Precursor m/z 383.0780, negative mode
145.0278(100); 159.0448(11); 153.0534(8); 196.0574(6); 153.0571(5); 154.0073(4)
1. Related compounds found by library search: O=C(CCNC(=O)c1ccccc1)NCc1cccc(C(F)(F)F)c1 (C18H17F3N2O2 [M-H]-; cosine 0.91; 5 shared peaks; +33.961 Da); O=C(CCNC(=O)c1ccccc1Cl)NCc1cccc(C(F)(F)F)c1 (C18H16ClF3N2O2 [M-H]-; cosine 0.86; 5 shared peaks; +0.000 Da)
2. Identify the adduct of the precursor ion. [M-H]-
3. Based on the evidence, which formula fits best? C18H16ClF3N2O2
4. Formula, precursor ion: C18H15ClF3N2O2-
5. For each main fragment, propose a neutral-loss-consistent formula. 196.0574 C10H8F2NO-; 159.0448 C10H7O2-; 145.0278 C7H4F3-
6. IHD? 10
7. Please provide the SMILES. c1(C(F)(F)F)cccc(CNC(=O)CCNC(=O)c2ccc(Cl)cc2)c1
8. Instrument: Bruker timsTOF Pro 2
9. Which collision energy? 60 eV
10. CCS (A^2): 185.7
